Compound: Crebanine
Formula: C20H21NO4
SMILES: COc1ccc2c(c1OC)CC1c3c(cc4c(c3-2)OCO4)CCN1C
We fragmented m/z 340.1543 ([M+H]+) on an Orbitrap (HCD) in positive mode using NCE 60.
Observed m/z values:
207.080 <24> (C15H11O+)
208.088 <17> (C15H12O+)
219.080 <17> (C16H11O+)
220.088 <21> (C16H12O+)
235.075 <36> (C16H11O2+)
236.083 <60> (C16H12O2+)
247.075 <16> (C17H11O2+)
248.083 <47> (C17H12O2+)
251.070 <31> (C16H11O3+)
251.106 <27> (C17H15O2+)
263.070 <27> (C17H11O3+)
264.078 <21> (C17H12O3+)
265.086 <42> (C17H13O3+)
277.086 <29> (C18H13O3+)
278.094 <55> (C18H14O3+)
279.065 <100> (C17H11O4+)
279.102 <17> (C18H15O3+)
293.081 <32> (C18H13O4+)
294.089 <32> (C18H14O4+)
309.112 <17> (C19H17O4+)
